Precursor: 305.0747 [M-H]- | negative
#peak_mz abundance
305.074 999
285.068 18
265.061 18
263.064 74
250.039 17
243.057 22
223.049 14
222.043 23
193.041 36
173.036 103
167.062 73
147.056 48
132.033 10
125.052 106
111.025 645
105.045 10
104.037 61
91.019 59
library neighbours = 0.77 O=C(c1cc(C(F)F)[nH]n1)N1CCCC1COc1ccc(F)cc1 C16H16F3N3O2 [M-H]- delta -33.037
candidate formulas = C8H12F2N8OS (-1.0 ppm), C15H12F2N2O3 (+1.2 ppm), C7H16F2N4O5S (+3.4 ppm), C15H15FN2O2S (-6.0 ppm); 64 CHNOPSFCl formulas within 10 ppm
formula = C15H12F2N2O3
fragments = 263.064 C13H9F2N2O2-, 193.041 C9H6FN2O2-, 173.036 C9H5N2O2-, 167.062 C8H8FN2O-, 147.056 C8H7N2O-, 125.052 C6H6FN2-, 111.025 C6H4FO-, 91.019 C6H3O-
smiles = CC(=O)Nc1cc(NC(=O)c2ccc(O)cc2F)ccc1F
instrument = Bruker timsTOF Pro 2
collision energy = 20/40/60 eV combined
ccs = 171.3
